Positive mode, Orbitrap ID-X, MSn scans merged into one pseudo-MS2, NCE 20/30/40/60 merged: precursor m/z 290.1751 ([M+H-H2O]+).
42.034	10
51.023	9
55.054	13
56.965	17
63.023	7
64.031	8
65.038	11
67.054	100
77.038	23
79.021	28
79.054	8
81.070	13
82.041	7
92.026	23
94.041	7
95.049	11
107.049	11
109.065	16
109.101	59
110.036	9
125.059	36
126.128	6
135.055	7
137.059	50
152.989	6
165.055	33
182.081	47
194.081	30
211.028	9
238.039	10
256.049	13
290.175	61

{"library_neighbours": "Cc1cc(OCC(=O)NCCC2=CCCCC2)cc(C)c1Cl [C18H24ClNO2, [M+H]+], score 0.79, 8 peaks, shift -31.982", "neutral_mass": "307.1784", "formula": "C17H25NO4", "fragments": "137.059 C8H9O2+, 109.101 C8H13+, 67.054 C5H7+", "groups": "amide; alcohol; methoxy; benzene ring", "smiles": "c1(OC)cccc(OCC(=O)NCC(O)C2CCCCC2)c1"}
